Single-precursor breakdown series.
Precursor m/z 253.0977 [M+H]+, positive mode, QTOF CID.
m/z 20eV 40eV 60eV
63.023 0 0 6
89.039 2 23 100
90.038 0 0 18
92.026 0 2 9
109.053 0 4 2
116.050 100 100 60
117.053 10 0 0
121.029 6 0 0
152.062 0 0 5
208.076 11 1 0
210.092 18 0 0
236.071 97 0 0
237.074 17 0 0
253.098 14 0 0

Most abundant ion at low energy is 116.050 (C8H6N+); at high energy it is 89.039 (C7H5+).
Q: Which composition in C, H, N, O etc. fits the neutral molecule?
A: C15H12N2O2
Q: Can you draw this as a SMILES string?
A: N#Cc1ccccc1COc1ccc(C(N)=O)cc1
